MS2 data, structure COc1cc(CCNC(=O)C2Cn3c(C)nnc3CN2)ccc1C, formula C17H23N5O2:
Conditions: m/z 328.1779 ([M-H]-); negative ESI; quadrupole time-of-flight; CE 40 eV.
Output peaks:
**dominant (above 30% of base peak)** 95.050 108.057 [C5H6N3-] 111.068 [C4H7N4-] 135.068 [C6H7N4-] 137.084 [C6H9N4-]
**intermediate (5-30%)** 82.042 [C3H4N3-] 109.052 [C4H5N4-]
**minor (below 5%)** 106.041 [C5H4N3-] 149.049 [C6H5N4O-] 157.068 [C11H9O-]
